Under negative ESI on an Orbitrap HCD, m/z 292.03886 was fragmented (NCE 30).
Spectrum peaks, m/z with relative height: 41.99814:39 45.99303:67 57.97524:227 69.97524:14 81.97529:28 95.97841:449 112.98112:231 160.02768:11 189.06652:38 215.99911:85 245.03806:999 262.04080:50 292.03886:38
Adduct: [M-H]-
Neutral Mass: 293.0470
Precursor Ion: C12H10N3O4S-
Fragments: 262.04080 C12H10N2O3S-; 245.03806 C12H9N2O2S-; 215.99911 C10H4N2O2S-; 112.98112 C3HN2OS-; 95.97841 C3N2S-; 45.99303 NO2-; 41.99814 CNO-
Neutral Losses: NO (nitric oxide) to 262.04080
Diagnostic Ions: 41.99814 = cyanate
Formula: C12H11N3O4S
Rdbe: 9
Groups: amide, nitro, benzene ring, thiazole
Smiles: CCOc1ccc(C(=O)Nc2ncc([N+](=O)[O-])s2)cc1
